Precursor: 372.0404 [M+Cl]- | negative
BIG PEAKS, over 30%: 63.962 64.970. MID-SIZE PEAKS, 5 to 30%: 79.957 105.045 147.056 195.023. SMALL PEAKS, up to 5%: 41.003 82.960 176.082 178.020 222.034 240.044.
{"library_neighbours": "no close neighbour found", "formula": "C12H14F3N3O3S", "precursor_ion": "C12H14ClF3N3O3S-", "groups": "sulfonamide, furan, pyrazole, trifluoromethyl", "smiles": "Cn1nccc1-c1ccc(CNS(=O)(=O)CCC(F)(F)F)o1", "instrument": "Orbitrap ID-X", "collision_energy": "NCE 60"}
